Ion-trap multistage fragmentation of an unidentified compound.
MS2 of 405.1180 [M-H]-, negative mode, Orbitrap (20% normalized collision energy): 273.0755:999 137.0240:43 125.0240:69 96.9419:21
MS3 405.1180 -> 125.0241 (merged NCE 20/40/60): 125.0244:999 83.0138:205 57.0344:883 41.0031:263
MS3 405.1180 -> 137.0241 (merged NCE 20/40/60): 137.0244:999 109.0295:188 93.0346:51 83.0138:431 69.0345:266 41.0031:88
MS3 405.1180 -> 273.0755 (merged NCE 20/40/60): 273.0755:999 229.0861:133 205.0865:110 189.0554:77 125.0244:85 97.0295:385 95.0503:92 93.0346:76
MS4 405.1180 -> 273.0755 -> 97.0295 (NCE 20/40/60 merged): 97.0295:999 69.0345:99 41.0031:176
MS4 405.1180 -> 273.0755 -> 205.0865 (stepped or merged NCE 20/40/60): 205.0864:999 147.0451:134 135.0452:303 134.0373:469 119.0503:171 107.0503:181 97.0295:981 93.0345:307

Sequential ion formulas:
C20H21O9- -(C14H16O6)-> C6H5O3-
C20H21O9- -(C13H16O6)-> C7H5O3-
C20H21O9- -(C5H8O4)-> C15H13O5- -(C10H8O3)-> C5H5O2-
C20H21O9- -(C5H8O4)-> C15H13O5- -(C3O2)-> C12H13O3-
{"formula": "C20H22O9", "class": "Flavonoids / Flavonoid glycosides", "smiles": "OCC1OC(Oc2cc(O)c3c(c2)OC(c2ccc(O)cc2)C(O)C3)C(O)C1O", "name": "3,5-Dihydroxy-2-(4-hydroxyphenyl)-3,4-dihydro-2H-chromen-7-yl pentofuranoside"}
